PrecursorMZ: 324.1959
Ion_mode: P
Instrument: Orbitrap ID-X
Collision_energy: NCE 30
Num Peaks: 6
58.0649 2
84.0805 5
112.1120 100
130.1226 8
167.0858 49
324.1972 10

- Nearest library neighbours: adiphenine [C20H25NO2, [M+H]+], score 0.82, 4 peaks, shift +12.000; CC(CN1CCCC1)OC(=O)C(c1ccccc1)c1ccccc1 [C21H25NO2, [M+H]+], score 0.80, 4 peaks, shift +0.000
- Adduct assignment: [M+H]+
- What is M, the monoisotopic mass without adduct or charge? 323.1885
- Candidate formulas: C21H25NO2 (+0.3 ppm), C16H26ClN5 (+2.9 ppm), C16H25F4NO (+4.3 ppm); 11 CHNOPSFCl formulas within 5 ppm
- Which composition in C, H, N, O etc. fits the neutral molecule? C21H25NO2
- Class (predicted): Diphenylmethanes
- What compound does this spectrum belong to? piperidolate
- Structure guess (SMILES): CCN1CCCC(OC(=O)C(c2ccccc2)c2ccccc2)C1
